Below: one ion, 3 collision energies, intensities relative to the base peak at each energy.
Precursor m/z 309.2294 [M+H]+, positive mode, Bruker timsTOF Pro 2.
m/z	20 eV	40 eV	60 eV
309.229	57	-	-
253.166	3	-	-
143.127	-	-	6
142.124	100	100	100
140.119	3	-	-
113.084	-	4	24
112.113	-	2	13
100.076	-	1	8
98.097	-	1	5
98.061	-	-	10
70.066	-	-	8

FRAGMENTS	142.124 C8H16NO+; 112.113 C7H14N+; 98.061 C5H8NO+
FORMULA	C16H28N4O2
SMILES	CCC1CN(C(C)C(=O)Nc2ccnn2C(C)CC)CCO1
